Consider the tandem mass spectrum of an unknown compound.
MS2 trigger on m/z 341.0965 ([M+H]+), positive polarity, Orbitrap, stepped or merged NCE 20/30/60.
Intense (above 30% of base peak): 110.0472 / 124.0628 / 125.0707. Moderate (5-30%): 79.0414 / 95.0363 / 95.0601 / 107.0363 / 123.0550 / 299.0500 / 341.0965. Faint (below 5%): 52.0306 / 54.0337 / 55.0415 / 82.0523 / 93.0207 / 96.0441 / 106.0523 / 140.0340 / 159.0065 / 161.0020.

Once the [M+H]+ adduct is accounted for, M = 341.0965 - 1.0073 = 340.0892 Da.
Searched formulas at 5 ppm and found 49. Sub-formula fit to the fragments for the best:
C15H17FN2O4S -0.2 ppm, 100%
C13H19F3N2OS2 +0.4 ppm, 100%
C10H18ClFN6O2S +2.3 ppm, 100%
Both C15H17FN2O4S and C13H19F3N2OS2 account for the product ions equally. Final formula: C15H17FN2O4S (-0.2 ppm, RDBE 8).
MS2 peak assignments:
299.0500 C12H12FN2O4S+, loss of propene (C3H6)
125.0707 C6H9N2O+, loss of C9H9FO3S
124.0628 C6H8N2O+, loss of C9H10FO3S
123.0550 C6H7N2O+, loss of C9H11FO3S
110.0472 C5H6N2O+, loss of C10H12FO3S
107.0363 C6H5NO+, loss of C9H13FNO3S
79.0414 C5H5N+, loss of C10H13FNO4S
Suggested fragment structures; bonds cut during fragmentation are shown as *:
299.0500 *Oc1ccc(F)cc1S(=O)(=O)Nc1cccnc1OC
125.0707 *Nc1cccnc1OC
124.0628 *Nc1cccnc1OC
123.0550 *Nc1cccnc1OC
Output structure COc1ncccc1NS(=O)(=O)c1cc(F)ccc1OC(C)C, formula C15H17FN2O4S.
